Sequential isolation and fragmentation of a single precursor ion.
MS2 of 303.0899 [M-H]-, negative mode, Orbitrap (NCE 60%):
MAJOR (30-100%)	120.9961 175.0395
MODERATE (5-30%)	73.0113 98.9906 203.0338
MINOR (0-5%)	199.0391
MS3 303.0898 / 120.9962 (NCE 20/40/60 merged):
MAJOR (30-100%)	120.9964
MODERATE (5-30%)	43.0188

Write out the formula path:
C13H19O6S-, minus C10H14O3 gives C3H5O3S-
Q: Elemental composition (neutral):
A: C13H20O6S
Q: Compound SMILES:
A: CC1CCC(=O)CC(SCC(O)C(=O)O)CCC(=O)O1
